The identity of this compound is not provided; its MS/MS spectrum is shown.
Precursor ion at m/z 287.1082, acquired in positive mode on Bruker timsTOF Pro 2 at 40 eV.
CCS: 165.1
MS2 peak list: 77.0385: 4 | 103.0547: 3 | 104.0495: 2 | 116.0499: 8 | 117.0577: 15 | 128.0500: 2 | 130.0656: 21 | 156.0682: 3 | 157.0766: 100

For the [M+H]+ case the neutral comes to 287.1082 - 1.0073 = 286.1009 Da.
40 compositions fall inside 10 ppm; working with C13H14N6S (+3.0 ppm; RDBE 10).
Here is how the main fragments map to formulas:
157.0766 C10H9N2+, loss of C3H6N4S
156.0682 C10H8N2+, loss of C3H7N4S
77.0385 C6H5+, loss of C7H10N6S; phenyl
Substructures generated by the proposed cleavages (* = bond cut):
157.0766 *Cc1ccn(-c2ccccc2)n1
156.0682 *Cc1ccn(-c2ccccc2)n1
77.0385 *c1ccccc1
Identified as Cn1c(N)nnc1SCc1ccn(-c2ccccc2)n1 (molecular formula C13H14N6S).
